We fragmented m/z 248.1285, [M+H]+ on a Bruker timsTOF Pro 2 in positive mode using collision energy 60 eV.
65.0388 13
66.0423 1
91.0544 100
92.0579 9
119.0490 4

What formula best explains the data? C14H17NO3
Main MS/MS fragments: 119.0490 C8H7O+, 91.0544 C7H7+, 65.0388 C5H5+
SMILES: COC(=O)C1CCCN1C(=O)c1cccc(C)c1
